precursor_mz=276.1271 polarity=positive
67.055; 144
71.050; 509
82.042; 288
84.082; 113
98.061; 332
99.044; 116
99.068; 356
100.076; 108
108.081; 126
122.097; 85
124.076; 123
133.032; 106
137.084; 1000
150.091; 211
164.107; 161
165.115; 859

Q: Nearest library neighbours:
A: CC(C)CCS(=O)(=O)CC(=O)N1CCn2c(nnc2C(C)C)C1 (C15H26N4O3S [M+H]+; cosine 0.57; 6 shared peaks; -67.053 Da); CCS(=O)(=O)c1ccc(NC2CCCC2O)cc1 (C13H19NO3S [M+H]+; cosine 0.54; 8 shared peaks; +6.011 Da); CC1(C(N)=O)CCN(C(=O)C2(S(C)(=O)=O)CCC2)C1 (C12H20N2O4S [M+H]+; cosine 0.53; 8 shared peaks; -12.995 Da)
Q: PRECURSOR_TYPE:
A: [M+H]+
Q: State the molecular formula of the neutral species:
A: C12H21NO4S
Q: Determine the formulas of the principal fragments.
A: 165.115 C10H15NO+, 137.084 C8H11NO+, 99.068 C5H9NO+, 98.061 C5H8NO+, 71.050 C4H7O+
Q: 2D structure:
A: COC1CCCC1NC(=O)C1(S(C)(=O)=O)CCC1
Q: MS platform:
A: Bruker timsTOF Pro 2
Q: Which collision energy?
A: 40 eV
Q: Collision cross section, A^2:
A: 158.9
